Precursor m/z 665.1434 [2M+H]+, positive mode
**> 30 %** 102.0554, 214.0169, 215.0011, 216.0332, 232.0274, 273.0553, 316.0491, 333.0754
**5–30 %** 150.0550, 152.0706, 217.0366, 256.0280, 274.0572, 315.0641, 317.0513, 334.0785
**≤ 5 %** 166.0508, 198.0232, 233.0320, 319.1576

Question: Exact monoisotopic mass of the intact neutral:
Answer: 332.0678
Question: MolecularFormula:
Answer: C12H16N2O7S
Question: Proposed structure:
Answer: COC(=O)C(CO)NS(=O)(=O)c1ccc(OC)c(C(N)=O)c1
Question: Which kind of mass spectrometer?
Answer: Bruker timsTOF Pro 2
Question: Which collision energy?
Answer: 40 eV
Question: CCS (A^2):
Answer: 245.0
